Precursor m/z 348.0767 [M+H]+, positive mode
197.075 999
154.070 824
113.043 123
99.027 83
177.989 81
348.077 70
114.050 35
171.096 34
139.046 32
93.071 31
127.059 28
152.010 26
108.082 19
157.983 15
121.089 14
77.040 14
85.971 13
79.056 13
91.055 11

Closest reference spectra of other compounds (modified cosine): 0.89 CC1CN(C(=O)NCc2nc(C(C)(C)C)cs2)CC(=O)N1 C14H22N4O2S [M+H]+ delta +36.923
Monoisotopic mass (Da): 347.0686
Suggest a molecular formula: C12H15F2N5OS2
MS2 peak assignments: 197.075 C9H13N2OS+; 177.989 C4H2F2N3OS+
Calc. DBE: 7
Anyone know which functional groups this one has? urea, thiazole
Proposed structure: O=C(NCc1nc(C(C)(C)C)cs1)Nc1nnc(C(F)F)s1
Instrument: Bruker timsTOF Pro 2
Energy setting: 20/40/60 eV combined
Collision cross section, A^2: 176.9
